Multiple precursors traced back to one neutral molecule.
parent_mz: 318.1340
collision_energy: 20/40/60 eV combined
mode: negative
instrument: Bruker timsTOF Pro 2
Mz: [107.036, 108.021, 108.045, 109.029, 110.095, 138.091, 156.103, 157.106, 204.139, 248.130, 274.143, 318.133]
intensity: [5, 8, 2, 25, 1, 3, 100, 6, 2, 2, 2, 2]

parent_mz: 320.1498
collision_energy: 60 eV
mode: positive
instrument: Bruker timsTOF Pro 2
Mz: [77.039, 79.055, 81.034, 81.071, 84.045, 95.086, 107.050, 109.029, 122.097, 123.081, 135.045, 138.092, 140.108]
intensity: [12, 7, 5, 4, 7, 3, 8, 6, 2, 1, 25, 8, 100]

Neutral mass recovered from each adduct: 319.1413 from 318.1340 as [M-H]-, 319.1425 from 320.1498 as [M+H]+.
FORMULA: C17H21NO5
FRAGMENTS: from the [M-H]- precursor, 156.103 C8H14NO2-; 109.029 C6H5O2-; 108.021 C6H4O2-
SMILES: O=C(O)CCC1CCCCN1C(=O)C1COc2ccccc2O1
